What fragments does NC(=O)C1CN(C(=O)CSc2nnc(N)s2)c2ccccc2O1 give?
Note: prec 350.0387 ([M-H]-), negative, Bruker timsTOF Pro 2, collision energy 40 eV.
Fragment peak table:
over 30%: 134.061 [C8H8NO-] 177.067 [C9H9N2O2-] 97.982 [C2N3S-]
5 to 30%: 159.056 [C9H7N2O-] 130.962 66.010 108.045 [C6H6NO-] 102.002 [C3H4NOS-]
